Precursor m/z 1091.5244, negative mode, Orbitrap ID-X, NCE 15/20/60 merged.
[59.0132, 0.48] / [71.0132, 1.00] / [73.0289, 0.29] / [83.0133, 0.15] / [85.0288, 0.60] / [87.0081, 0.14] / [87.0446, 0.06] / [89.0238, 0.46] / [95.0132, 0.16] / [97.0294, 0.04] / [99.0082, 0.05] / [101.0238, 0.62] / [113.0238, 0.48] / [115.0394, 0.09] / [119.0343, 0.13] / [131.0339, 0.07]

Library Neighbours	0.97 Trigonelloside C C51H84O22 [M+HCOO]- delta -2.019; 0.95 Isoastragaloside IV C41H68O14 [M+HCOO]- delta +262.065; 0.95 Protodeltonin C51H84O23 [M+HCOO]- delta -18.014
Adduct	[M+HCOO]-
Formula	C51H82O22
Fragments	113.0238 C5H5O3-; 101.0238 C4H5O3-; 95.0132 C5H3O2-; 89.0238 C3H5O3-; 85.0288 C4H5O2-; 73.0289 C3H5O2-; 71.0132 C3H3O2-; 59.0132 C2H3O2-
Class	Lipids and lipid-like molecules > Steroids and steroid derivatives
Np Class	Terpenoids / Steroids / Furostane steroids
Smiles	CC1=C(CCC(C)COC2OC(CO)C(O)C(O)C2O)OC2CC3C4CC=C5CC(OC6OC(CO)C(O)C(OC7OC(CO)C(O)C(O)C7O)C6OC6OC(C)C(O)C(O)C6O)CCC5(C)C4CCC3(C)C12
Name	Pseudoprotogracillin
Reported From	Dioscorea futschauensis
